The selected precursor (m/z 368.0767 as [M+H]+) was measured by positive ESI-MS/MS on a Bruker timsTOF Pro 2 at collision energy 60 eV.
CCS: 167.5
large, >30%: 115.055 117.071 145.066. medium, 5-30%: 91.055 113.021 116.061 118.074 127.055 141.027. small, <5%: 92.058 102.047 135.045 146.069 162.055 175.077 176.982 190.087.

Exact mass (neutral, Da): 367.0690
What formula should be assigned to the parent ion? C17H16F2NO4S+
Main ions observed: 135.045 C8H7O2+, 113.021 C6H3F2+
What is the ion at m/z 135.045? C8H7O2+
Which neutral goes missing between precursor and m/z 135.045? C9H9F2NO2S
Best-fit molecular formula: C17H15F2NO4S
Rings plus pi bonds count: 10
Substructures: sulfonamide; benzene ring; pyrrolidine; aryl fluoride
Top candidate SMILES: O=S(=O)(c1cccc(F)c1F)N1CCCC1c1ccc2c(c1)OCO2
